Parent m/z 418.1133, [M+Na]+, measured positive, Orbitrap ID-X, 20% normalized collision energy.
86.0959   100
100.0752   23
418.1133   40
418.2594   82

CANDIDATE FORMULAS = C18H22ClN3O5 (-1.8 ppm), C11H19ClFN9O4 (+2.1 ppm), C11H27ClN3O8P (+4.2 ppm); 70 CHNOPSFCl formulas within 5 ppm
FORMULA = C18H22ClN3O5
FRAGMENTS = 100.0752 C5H10NO+
SMILES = COC(=O)CCC(NC(=O)NCCc1c[nH]c2ccc(Cl)cc12)C(=O)OC
